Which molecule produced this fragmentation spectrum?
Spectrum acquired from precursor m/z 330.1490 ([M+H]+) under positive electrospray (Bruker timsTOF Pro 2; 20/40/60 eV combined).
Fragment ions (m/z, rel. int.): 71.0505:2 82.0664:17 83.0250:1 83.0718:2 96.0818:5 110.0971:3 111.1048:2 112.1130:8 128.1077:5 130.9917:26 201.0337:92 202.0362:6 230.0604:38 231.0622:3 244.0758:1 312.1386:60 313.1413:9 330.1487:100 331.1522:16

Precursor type [M+H]+; M(neutral) = 330.1490 - 1.0073 = 329.1417 Da.
Mass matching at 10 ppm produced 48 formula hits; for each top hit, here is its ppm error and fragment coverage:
C14H23N3O4S +2.4 ppm, 88%
C12H25FNO6P +4.2 ppm, 88%
C11H21F2N3O6 +5.7 ppm, 87%
C13H26F2NO2PS +8.3 ppm, 80%
The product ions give C14H23N3O4S and C12H25FNO6P the same support; formula: C14H23N3O4S (+2.4 ppm, RDBE 5).
Going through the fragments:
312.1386 C14H22N3O3S+, loss of water (H2O)
230.0604 C8H12N3O3S+, loss of C6H12O
201.0337 C7H9N2O3S+, loss of C7H15NO
130.9917 C3H3N2O2S+, loss of C11H21NO2
82.0664 C5H8N+, loss of C9H16N2O4S
Substructures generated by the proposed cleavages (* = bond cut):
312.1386 *C1(CC)CCN(S(=O)(=O)c2cnn(C3CCOC3)c2)CC1
201.0337 *S(=O)(=O)c1cnn(C2CCOC2)c1
130.9917 *n1cc(S(*)(=O)=O)cn1
Note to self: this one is CCC1(O)CCN(S(=O)(=O)c2cnn(C3CCOC3)c2)CC1, C14H23N3O4S.
